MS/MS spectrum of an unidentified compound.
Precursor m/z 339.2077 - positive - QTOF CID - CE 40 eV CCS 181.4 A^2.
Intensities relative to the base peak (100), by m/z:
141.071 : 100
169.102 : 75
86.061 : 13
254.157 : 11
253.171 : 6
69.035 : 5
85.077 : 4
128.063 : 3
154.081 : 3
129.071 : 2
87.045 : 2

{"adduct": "[M+H]+", "formula": "C21H26N2O2", "smiles": "CC(Cc1ccc2ccccc2c1)NC(=O)CCCNC(=O)C1CC1"}
